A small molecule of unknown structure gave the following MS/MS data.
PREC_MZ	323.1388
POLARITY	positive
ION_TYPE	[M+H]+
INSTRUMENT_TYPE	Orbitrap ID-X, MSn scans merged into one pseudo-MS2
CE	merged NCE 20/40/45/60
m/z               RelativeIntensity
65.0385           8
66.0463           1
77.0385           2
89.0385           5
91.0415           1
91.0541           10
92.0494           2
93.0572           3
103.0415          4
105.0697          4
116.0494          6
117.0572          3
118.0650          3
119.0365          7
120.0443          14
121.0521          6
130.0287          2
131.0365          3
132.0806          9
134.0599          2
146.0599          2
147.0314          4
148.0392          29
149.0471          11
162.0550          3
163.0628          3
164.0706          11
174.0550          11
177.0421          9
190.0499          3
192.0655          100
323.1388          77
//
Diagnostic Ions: 91.0541 = benzyl/tropylium
Formula: C19H18N2O3
Rdbe: 12
Groups: lactam, methoxy, benzene ring
Smiles: COc1ccc2c(c1OC)C(=O)N1N=C(c3ccc(C)cc3)CC21
Name: 6,7-dimethoxy-2-(4-methylphenyl)-3,3a-dihydro-8H-pyrazolo[5,1-a]isoindol-8-one
